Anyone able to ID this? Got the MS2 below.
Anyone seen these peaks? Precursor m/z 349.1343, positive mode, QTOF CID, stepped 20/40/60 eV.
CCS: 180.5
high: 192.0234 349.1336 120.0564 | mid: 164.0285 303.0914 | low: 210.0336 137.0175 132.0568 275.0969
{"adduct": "[M+H]+", "formula": "C16H20N4O3S", "smiles": "CCOC(=O)C1CCCN(C(=O)c2csc(-c3cnn(C)c3)n2)C1", "name": "ethyl 1-[2-(1-methyl-1H-pyrazol-4-yl)-1,3-thiazole-4-carbonyl]piperidine-3-carboxylate"}
